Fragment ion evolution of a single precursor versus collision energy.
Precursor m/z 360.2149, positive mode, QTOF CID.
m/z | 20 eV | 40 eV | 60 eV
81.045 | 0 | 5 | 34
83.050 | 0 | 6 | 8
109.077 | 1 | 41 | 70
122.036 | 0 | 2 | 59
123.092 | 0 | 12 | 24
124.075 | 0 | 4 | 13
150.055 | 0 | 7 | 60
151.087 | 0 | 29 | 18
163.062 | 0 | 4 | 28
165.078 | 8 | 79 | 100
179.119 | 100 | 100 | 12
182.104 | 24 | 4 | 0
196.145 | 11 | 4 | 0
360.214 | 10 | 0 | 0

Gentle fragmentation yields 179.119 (C10H15N2O+) as the main ion, while stronger fragmentation makes 165.078 (C7H9N4O+) the main ion.
Q: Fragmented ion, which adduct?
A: [M+H]+
Q: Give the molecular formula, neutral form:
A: C17H25N7O2
Q: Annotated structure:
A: CCn1cc(C2OCCCC2NC(=O)Nc2cnc(N(C)C)nc2)cn1
